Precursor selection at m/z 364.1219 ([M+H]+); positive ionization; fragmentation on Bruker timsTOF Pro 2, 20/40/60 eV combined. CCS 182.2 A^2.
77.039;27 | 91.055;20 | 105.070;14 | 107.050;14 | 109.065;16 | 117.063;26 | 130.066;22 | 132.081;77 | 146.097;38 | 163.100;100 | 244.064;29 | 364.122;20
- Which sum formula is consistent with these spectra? C18H21NO5S
- Formula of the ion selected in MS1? C18H22NO5S+
- Which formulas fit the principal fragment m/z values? 244.064 C10H14NO4S+, 163.100 C10H13NO+, 146.097 C10H12N+, 132.081 C9H10N+, 77.039 C6H5+
- RDBE: 9
- Structure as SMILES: COc1ccc(OC)c(S(=O)(=O)N2CCOC(c3ccccc3)C2)c1
